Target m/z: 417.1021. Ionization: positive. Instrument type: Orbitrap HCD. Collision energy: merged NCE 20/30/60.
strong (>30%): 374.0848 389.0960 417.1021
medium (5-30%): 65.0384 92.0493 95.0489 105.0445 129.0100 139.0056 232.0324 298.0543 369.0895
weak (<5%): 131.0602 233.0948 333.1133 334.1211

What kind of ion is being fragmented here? [M+H]+. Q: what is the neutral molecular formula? C22H14ClFN6. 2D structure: Fc1ccccc1-c1c(-c2nnnn2-c2ccccc2)cnn1-c1cccc(Cl)c1. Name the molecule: 5-[1-(3-chlorophenyl)-5-(2-fluorophenyl)-1H-pyrazol-4-yl]-1-phenyl-1H-tetraazole.
